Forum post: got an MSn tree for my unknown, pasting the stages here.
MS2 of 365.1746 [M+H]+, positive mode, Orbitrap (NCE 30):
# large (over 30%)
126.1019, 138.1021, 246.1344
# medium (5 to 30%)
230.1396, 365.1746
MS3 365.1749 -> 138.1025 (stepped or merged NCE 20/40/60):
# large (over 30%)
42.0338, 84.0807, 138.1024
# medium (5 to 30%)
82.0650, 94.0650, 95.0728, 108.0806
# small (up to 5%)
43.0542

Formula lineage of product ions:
C16H25N6O2S+ -(C9H13N3O2S)-> C7H12N3+
Formula	C16H24N6O2S
Smiles	CC(C)c1nnc(CNc2ccc(S(=O)(=O)N3CCCC3)cn2)n1C
